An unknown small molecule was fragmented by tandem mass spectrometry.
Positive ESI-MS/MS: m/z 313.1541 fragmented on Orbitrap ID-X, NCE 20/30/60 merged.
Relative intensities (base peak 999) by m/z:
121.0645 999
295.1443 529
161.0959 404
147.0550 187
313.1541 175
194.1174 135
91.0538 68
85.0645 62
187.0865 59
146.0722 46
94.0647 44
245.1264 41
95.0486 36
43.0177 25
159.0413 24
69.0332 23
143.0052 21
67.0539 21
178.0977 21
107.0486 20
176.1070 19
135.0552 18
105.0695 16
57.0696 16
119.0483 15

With [M+H]+ as the ion type, we get M = 313.1541 - 1.0073 = 312.1468.
5 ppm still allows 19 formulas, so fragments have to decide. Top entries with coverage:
C13H21ClN6O +0.9 ppm, 77%
C12H21N6O2P +1.5 ppm, 80%
C18H20N2O3 -1.8 ppm, 96%
C11H17FN8O2 +3.1 ppm, 80%
C11H20N8OS -4.0 ppm, 96%
Result: C18H20N2O3 (-1.8 ppm, RDBE 10). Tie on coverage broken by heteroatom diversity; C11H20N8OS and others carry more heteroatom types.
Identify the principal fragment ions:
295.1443 C18H19N2O2+, loss of water (H2O)
194.1174 C11H16NO2+, loss of C7H5NO
187.0865 C11H11N2O+, loss of C7H10O2
161.0959 C11H13O+, loss of C7H8N2O2
147.0550 C8H7N2O+, loss of C10H14O2
121.0645 C8H9O+, loss of C10H12N2O2; methoxybenzyl
91.0538 C7H7+, loss of C11H14N2O3; benzyl/tropylium
Structural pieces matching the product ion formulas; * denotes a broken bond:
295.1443 *C(C)(CNc1nc2ccccc2o1)Cc1ccc(OC)cc1
194.1174 *NCC(C)(O)Cc1ccc(OC)cc1
187.0865 *CC(*)(C)CNc1nc2ccccc2o1
161.0959 *CC(*)(C)Cc1ccc(OC)cc1
Candidate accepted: COc1ccc(CC(C)(O)CNc2nc3ccccc3o2)cc1, C18H20N2O3.
